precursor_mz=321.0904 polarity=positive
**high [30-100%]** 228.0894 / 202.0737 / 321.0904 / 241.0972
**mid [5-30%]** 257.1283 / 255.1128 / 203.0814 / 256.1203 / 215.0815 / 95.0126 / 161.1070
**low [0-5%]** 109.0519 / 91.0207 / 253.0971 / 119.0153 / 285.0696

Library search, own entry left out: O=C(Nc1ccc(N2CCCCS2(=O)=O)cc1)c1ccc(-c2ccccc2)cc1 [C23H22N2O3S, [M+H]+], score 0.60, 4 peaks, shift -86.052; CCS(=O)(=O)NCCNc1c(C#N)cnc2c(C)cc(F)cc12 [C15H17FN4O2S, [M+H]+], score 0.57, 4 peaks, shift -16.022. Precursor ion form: [M+H]+. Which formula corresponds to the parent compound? C15H16N2O4S. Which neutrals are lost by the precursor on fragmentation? O2S (sulfur dioxide) to 257.1283. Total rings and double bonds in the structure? 9. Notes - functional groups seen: amide, aniline nitrogen, sulfonamide, benzene ring, furan. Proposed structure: O=C(Nc1ccc(N2CCCCS2(=O)=O)cc1)c1ccco1. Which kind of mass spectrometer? Orbitrap ID-X. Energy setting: NCE 30%.
